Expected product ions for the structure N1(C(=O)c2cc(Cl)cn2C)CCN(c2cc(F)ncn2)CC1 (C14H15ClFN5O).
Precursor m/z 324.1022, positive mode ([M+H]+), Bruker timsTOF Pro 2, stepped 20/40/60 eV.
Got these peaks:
(142.006,1.00) "C6H5ClNO+";
(324.103,0.49) "C14H16ClFN5O+";
(114.011,0.14) "C5H5ClN+";
(211.064,0.11) "C10H12ClN2O+";
(78.034,0.08) "C5H4N+";
(87.000,0.08)
